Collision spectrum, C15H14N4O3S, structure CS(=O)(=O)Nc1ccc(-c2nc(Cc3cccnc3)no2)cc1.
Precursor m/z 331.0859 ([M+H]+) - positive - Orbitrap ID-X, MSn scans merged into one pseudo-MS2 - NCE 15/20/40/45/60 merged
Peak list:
MZ 93.0572; RelativeIntensity 0.197; id C6H7N+ / MZ 119.0603; RelativeIntensity 0.413; id C7H7N2+ / MZ 120.0443; RelativeIntensity 0.760 / MZ 132.0555; RelativeIntensity 0.185; id C7H6N3+ / MZ 138.0661; RelativeIntensity 0.234 /
MZ 252.1006; RelativeIntensity 0.379; id C14H12N4O+ / MZ 331.0859; RelativeIntensity 1.000; id C15H15N4O3S+
